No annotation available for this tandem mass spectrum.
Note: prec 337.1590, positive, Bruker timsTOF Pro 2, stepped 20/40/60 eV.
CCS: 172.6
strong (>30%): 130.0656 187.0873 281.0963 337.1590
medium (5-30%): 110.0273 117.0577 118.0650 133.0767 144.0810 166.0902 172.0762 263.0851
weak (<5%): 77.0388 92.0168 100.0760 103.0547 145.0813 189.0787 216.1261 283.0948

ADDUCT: [M+H]+
FORMULA: C17H24N2O3S
GROUPS: amide, benzene ring, indole
SMILES: CC(C)(C)S(=O)(=O)CCNC(=O)CCn1ccc2ccccc21
NAME: 3-(1H-indol-1-yl)-N-[2-(2-methylpropane-2-sulfonyl)ethyl]propanamide
